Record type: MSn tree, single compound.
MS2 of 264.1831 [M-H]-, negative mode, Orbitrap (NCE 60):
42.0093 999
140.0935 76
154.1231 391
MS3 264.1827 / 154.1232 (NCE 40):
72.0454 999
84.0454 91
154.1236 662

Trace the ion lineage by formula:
C13H22N5O-, minus C4H6N4 gives C9H16NO-
Q: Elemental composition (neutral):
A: C13H23N5O
Q: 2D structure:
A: CC(CN(C)C(=O)C1CCCC1(C)C)c1nn[nH]n1
